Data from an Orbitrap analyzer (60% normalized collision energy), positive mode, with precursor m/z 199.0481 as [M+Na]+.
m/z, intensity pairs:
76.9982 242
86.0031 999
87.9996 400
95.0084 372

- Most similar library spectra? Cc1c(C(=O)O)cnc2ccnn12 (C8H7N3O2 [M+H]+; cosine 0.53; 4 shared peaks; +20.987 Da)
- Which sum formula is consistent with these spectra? C9H8N2O2
- Compound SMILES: c1nc(C(=O)O)c2cc(C)ccn12
- Annotated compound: 7-methylimidazo[1,5-a]pyridine-1-carboxylic acid
